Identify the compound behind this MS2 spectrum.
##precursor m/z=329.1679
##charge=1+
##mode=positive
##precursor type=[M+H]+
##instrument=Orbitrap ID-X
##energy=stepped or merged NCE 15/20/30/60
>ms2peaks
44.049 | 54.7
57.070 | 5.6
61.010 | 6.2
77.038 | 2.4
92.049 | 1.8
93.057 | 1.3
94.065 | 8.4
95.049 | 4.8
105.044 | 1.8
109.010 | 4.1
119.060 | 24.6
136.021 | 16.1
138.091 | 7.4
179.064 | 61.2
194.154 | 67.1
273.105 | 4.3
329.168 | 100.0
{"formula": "C19H24N2OS", "smiles": "CC(C)(C)c1ccc(OCCNC(=S)Nc2ccccc2)cc1"}
